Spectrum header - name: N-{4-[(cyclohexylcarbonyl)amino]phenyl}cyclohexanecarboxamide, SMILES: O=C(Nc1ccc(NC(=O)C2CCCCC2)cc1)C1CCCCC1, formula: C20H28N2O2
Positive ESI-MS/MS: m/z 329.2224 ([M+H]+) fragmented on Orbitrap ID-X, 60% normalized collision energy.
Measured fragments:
LARGE (>30%): m/z 55.0540 [C4H7+] / 83.0852 [C6H11+] / 109.0757 [C6H9N2+] / 219.1493 [C13H19N2O+]
MEDIUM (5-30%): m/z 97.0758
SMALL (<5%): m/z 108.0681 [C6H8N2+] / 122.0715
